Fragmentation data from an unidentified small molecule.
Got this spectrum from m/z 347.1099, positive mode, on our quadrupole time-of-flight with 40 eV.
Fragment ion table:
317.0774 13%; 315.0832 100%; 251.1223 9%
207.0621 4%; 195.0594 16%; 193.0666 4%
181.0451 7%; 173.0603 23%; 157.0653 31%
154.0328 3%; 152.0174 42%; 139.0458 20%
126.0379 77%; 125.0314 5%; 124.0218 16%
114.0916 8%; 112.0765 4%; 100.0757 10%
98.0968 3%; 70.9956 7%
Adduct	[M+H]+
Neutral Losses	CH4O (methanol) to 315.0832
Formula	C14H22N2O4S2
Smiles	C1(C)(C)CN(C(=O)c2sc(C(C)OC)nc2C)CCS1(=O)=O
